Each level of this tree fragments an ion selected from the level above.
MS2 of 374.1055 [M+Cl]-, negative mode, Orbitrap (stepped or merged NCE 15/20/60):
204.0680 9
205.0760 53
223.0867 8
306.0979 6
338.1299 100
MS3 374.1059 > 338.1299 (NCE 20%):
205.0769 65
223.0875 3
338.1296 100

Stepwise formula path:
C22H17ClN3O- -(ClH)-> C22H16N3O-
1. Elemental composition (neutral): C22H17N3O
2. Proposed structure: Cc1cccc(NC(=O)c2cc(-c3ccncc3)nc3ccccc23)c1
